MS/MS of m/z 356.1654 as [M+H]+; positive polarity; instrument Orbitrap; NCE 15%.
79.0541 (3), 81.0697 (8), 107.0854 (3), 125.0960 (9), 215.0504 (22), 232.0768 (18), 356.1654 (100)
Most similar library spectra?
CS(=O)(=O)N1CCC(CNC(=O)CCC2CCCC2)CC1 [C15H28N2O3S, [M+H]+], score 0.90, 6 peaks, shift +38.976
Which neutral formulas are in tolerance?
C21H22FNO3 (-0.7 ppm), C24H21NO2 (+2.5 ppm), C14H28ClFN3O2P (-2.9 ppm); 29 CHNOPSFCl formulas within 5 ppm
Formula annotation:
C21H22FNO3
Composition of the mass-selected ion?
C21H23FNO3+
Identify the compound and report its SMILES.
O=C(NC1CCC12CCOCC2)c1cccc(Oc2ccc(F)cc2)c1
